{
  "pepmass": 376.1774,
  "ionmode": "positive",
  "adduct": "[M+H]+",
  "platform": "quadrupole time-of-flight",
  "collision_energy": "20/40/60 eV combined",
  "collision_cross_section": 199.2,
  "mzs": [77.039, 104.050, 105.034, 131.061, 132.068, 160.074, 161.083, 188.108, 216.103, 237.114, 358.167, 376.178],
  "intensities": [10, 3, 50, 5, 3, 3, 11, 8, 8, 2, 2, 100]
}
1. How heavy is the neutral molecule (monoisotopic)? 375.1695
2. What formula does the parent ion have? C21H22N5O2+
3. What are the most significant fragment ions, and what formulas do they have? 161.083 C8H9N4+, 105.034 C7H5O+, 77.039 C6H5+
4. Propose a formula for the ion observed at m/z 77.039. C6H5+
5. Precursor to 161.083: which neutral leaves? C13H13NO2
6. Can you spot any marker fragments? 105.034 = benzoyl; 77.039 = phenyl
7. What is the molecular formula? C21H21N5O2
8. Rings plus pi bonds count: 14
9. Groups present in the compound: amide, benzene ring, pyridine, piperidine, pyrazole
10. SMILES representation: O=C(Nc1cc(-c2ccncc2)n[nH]1)C1CCN(C(=O)c2ccccc2)CC1
